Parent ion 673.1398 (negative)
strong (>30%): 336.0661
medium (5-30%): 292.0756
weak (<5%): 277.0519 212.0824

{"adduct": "[2M-H]-", "neutral_mass": "337.0732", "formula": "C14H15N3O5S", "smiles": "CS(=O)(=O)c1nc(C(=O)N2CCCC2C(=O)O)c2ccccn12", "instrument": "Bruker timsTOF Pro 2", "collision_energy": "40 eV", "ccs": "229.3"}
